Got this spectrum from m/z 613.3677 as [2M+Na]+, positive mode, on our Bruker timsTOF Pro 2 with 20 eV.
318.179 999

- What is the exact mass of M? 295.1896
- Molecular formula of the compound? C15H25N3O3
